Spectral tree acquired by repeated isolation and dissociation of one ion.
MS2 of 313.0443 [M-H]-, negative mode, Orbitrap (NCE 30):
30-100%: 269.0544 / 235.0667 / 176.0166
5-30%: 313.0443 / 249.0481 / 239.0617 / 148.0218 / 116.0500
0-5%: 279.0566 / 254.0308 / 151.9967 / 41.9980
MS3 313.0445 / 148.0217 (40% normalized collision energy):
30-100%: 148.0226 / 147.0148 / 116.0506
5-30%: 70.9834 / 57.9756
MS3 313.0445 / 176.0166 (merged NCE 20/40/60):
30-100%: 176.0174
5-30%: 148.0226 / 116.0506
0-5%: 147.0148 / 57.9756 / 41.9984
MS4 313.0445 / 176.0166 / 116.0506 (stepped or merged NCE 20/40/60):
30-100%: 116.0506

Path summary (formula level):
C16H10FN2O2S-, minus C8H4FNO2 gives C8H6NS-
C16H10FN2O2S-, minus C7H4FNO gives C9H6NOS-, minus COS gives C8H6N-
Q: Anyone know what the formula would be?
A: C16H11FN2O2S
Q: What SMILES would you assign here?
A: O=C1CSC2(C(=O)Nc3ccccc32)N1c1cccc(F)c1
